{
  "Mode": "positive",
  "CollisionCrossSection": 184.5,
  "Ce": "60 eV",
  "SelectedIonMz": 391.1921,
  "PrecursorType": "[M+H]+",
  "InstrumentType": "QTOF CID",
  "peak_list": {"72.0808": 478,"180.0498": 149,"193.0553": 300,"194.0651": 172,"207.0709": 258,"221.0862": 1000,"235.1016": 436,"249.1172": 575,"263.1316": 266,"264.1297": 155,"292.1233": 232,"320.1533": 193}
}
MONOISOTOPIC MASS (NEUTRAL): 390.1838
Composition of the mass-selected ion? C18H27N6O2S+
Which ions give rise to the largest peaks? 249.1172 C12H17N4S+, 221.0862 C10H13N4S+, 72.0808 C4H10N+
The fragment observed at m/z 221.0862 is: C10H13N4S+
What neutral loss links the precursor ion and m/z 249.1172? C6H10N2O2
Composition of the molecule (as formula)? C18H26N6O2S
Calculate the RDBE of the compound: 9
Which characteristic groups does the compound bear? lactam; aniline nitrogen; thioether; piperazine; pyrimidine
What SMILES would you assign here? CC1CN(c2nc3c(c(N4CC(=O)N(C)C(C)C4)n2)SCC3)CC(=O)N1C
